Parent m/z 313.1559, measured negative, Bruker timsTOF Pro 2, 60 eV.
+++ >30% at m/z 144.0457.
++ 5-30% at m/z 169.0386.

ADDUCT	[M-H]-
NEUTRAL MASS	314.1630
PRECURSOR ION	C18H21N2O3-
FRAGMENTS	144.0457 C9H6NO-
FORMULA	C18H22N2O3
RDBE	9
GROUPS	amide; methoxy; benzene ring; pyridine
SMILES	COC1(CNC(=O)c2c[nH]c(=O)c3ccccc23)CCCCC1
